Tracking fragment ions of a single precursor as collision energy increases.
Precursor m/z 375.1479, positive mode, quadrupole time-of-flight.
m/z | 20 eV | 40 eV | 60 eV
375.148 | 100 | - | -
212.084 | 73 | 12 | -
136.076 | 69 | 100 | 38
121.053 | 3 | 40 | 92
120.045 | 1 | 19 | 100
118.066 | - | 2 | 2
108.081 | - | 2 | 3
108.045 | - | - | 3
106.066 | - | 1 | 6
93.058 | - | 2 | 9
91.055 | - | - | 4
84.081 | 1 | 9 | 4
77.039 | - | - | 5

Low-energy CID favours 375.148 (C20H24ClN2O3+), whereas high-energy CID favours 120.045 (C7H6NO+).
Adduct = [M+H]+
Fragments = 212.084 C11H15ClNO+, 136.076 C8H10NO+, 120.045 C7H6NO+
Formula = C20H23ClN2O3
Smiles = COc1ccccc1NCC(=O)N1CCC(Oc2ccccc2Cl)CC1
